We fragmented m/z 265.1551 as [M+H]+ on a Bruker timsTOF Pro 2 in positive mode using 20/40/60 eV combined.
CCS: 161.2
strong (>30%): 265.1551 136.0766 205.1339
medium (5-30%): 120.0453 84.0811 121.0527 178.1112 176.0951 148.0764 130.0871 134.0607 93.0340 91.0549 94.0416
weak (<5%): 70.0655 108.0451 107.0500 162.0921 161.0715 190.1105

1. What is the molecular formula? C14H20N2O3
2. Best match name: methyl 2-[4-(4-hydroxyphenyl)piperazin-1-yl]propanoate
3. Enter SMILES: COC(=O)C(C)N1CCN(c2ccc(O)cc2)CC1
